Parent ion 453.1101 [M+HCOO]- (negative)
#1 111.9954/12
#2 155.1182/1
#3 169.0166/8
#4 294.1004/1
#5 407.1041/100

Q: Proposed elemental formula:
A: C19H22Cl2N4O2
Q: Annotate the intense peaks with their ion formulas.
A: 407.1041 C19H21Cl2N4O2-, 169.0166 C7H6ClN2O-, 111.9954 C5H3ClN-
Q: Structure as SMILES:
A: CC(C)CC(CN(C)C(=O)c1ccncc1Cl)NC(=O)c1ccncc1Cl
Q: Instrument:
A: Orbitrap ID-X
Q: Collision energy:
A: NCE 20
